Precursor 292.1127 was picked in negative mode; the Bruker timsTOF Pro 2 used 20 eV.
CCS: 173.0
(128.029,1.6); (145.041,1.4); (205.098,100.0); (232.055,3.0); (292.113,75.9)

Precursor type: [M-H]-
Neutral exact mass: 293.1198
Formula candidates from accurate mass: C14H19N3O2S (+0.6 ppm), C14H16F5N (-1.1 ppm), C13H24ClNO2S (-5.6 ppm), C12H18F3N3S (+8.9 ppm); 28 CHNOPSFCl formulas within 10 ppm
Which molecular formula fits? C14H19N3O2S
Which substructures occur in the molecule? alcohol, methoxy, benzene ring
Tentative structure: CCc1nsc(NC(CCO)c2ccc(OC)cc2)n1
